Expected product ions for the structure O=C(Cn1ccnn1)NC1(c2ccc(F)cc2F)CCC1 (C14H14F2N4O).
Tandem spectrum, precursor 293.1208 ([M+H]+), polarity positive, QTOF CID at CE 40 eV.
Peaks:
70.041 0.22
82.041 0.11
110.036 0.07
127.036 0.90
139.036 0.42
147.061 0.09
165.052 0.06
167.067 1.00
